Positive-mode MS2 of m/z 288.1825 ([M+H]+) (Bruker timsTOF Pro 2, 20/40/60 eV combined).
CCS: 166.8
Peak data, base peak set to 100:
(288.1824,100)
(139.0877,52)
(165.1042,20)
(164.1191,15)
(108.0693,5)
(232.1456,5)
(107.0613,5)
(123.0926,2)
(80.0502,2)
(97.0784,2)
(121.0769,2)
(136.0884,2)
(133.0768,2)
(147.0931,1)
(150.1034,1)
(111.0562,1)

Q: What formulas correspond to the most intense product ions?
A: 165.1042 C9H13N2O+; 164.1191 C9H14N3+; 139.0877 C7H11N2O+; 108.0693 C6H8N2+; 107.0613 C6H7N2+
Q: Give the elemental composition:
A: C15H21N5O
Q: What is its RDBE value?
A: 8
Q: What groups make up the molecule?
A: tertiary amine; piperidine; pyrimidine
Q: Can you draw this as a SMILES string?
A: Cc1cnc(CN2CCCC(c3nnc(C)o3)C2C)nc1
